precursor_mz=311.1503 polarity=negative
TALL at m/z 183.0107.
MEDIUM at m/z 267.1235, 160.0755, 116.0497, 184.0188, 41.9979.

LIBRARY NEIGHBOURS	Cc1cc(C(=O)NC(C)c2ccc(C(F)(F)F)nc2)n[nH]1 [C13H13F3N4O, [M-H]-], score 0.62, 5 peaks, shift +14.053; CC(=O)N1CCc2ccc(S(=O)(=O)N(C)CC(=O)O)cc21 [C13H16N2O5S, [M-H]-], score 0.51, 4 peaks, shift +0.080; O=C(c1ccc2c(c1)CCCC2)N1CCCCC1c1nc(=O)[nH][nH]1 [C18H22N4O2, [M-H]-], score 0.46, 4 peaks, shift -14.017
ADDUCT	[M-H]-
NEUTRAL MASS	312.1586
FORMULA	C17H20N4O2
FRAGMENTS	267.1235 C15H15N4O-, 116.0497 C8H6N-, 41.9979 CNO-
DIAGNOSTIC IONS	41.9979 = cyanate
GROUPS	amide; benzene ring; pyrazole
SMILES	CC(=O)N1CCc2cc(C(=O)Nc3c(C)c(C)nn3C)ccc21
INSTRUMENT	Orbitrap ID-X
COLLISION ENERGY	NCE 60%
